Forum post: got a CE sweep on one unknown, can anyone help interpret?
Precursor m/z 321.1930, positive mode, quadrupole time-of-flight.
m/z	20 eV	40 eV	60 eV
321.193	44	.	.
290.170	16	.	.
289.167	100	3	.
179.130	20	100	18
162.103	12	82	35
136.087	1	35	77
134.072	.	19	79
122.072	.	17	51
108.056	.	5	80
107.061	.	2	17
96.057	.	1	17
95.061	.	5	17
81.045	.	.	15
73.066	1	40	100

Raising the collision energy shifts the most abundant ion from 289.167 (C15H21N4O2+) to 73.066 (C4H9O+).
ADDUCT: [M+H]+
FRAGMENTS: 289.167 C15H21N4O2+, 179.130 C9H15N4+, 162.103 C9H12N3+, 136.087 C7H10N3+, 134.072 C7H8N3+, 122.072 C6H8N3+, 108.056 C5H6N3+, 107.061 C6H7N2+
FORMULA: C16H24N4O3
SMILES: COC(=O)CC(C)(C)C(=O)N1CCCN(c2cccnn2)CC1
